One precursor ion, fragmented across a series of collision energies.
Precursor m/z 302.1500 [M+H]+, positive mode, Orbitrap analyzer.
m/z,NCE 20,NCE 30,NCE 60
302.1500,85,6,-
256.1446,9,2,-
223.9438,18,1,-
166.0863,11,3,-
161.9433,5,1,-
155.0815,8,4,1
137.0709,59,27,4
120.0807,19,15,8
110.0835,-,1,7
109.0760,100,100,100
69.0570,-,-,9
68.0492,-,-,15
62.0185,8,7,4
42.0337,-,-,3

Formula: C16H19N3O3
Smiles: Cc1n[nH]c(C)c1CC(=O)NC(Cc1ccccc1)C(=O)O
